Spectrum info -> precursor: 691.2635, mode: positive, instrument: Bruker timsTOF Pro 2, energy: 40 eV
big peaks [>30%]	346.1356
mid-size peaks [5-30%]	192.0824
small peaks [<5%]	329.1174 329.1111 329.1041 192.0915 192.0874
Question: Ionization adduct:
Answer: [2M+H]+
Question: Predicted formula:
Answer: C18H17F2N3O2
Question: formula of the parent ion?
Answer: C36H35F4N6O4+
Question: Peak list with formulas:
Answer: 346.1356 C18H18F2N3O2+; 192.0824 C11H11FNO+
Question: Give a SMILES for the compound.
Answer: NC(=O)c1ccc(NC(=O)c2ccc(N3CCCC3)c(F)c2)cc1F
Question: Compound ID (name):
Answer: N-(4-carbamoyl-3-fluorophenyl)-3-fluoro-4-(pyrrolidin-1-yl)benzamide
